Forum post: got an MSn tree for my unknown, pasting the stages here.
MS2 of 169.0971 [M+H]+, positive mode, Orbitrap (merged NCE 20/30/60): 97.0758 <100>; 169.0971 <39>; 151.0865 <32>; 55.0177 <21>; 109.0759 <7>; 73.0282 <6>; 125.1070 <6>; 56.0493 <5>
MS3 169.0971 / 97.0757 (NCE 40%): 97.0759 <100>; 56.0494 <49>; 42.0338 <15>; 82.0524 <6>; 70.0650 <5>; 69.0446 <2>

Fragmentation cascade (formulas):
C8H13N2O2+, minus C3H4O2 gives C5H9N2+
FORMULA: C8H12N2O2
SMILES: Cc1cc(C)n(CCC(=O)O)n1
